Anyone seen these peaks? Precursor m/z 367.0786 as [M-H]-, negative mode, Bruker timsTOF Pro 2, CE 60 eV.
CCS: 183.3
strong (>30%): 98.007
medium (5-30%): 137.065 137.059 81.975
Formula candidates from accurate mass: C16H20N2O4S2 (-1.6 ppm), C8H22ClFN6O3S2 (-2.3 ppm), C11H13ClF4N8 (-7.9 ppm); 151 CHNOPSFCl formulas within 10 ppm. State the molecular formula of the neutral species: C16H20N2O4S2. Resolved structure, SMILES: COc1cc(OC)cc(S(=O)(=O)NC(c2ncc(C)s2)C2CC2)c1.
